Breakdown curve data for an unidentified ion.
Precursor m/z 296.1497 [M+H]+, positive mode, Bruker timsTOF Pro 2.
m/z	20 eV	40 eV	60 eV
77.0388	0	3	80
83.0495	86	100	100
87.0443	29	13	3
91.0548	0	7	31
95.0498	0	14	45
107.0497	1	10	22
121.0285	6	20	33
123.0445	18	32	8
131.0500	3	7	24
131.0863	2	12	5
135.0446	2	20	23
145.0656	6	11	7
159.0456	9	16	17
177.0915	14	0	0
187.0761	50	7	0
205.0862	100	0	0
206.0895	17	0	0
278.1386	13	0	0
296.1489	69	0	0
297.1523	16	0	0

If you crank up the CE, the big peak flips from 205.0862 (C12H13O3+) to 83.0495 (C5H7O+).
fragments	278.1386 C15H20NO4+; 205.0862 C12H13O3+; 187.0761 C12H11O2+; 177.0915 C11H13O2+; 159.0456 C10H7O2+; 145.0656 C10H9O+; 135.0446 C8H7O2+; 131.0863 C10H11+
formula	C15H21NO5
smiles	O=C(NCC(O)CO)c1ccccc1OCC1CCCO1
